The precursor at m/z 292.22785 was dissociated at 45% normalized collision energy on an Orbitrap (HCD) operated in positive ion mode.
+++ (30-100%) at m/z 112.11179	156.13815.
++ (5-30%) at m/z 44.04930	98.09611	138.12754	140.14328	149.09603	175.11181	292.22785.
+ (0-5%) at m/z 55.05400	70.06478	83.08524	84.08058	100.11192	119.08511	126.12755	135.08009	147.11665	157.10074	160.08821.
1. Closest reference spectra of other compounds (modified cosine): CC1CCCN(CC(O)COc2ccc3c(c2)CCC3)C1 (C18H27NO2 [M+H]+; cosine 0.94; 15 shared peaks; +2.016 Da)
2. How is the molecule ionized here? [M+H]+
3. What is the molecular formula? C18H29NO2
4. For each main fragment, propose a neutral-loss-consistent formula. 175.11181 C12H15O+; 156.13815 C9H18NO+; 149.09603 C10H13O+; 140.14328 C9H18N+; 138.12754 C9H16N+; 112.11179 C7H14N+; 98.09611 C6H12N+; 44.04930 C2H6N+
5. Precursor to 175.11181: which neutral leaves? C6H15NO
6. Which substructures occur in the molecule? alcohol; tertiary amine; benzene ring; piperidine
7. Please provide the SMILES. O(CC(O)CN1CCCCC1C)c1cc(C)cc(C)c1C
